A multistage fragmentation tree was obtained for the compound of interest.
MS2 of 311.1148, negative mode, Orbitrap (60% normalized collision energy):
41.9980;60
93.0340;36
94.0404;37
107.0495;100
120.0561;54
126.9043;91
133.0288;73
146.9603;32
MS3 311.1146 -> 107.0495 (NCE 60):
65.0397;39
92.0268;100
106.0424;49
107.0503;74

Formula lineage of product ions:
C16H15N4O3- -(C9H8N4O2)-> C7H7O-
{"adduct": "[M-H]-", "formula": "C16H16N4O3", "smiles": "O=C(Cc1ccc2c(c1)OCO2)N1CC(Nc2ccncn2)C1", "name": "2-(2H-1,3-benzodioxol-5-yl)-1-{3-[(pyrimidin-4-yl)amino]azetidin-1-yl}ethan-1-one"}
